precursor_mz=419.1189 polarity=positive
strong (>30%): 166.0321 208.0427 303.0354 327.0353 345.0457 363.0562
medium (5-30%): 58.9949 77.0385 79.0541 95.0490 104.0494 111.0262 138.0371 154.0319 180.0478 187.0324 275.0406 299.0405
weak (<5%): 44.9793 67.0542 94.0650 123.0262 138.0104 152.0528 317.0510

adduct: [M+H]+
formula: C21H23ClN2O3S
neutral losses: C4H8 (butene) to 363.0562
smiles: C(C(=O)OC(C)(C)C)C1N=C(c2ccc(Cl)cc2)c2c(sc(C)c2C)NC1=O
instrument: Orbitrap ID-X, MSn scans merged into one pseudo-MS2
collision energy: NCE 15/20/40/60 merged
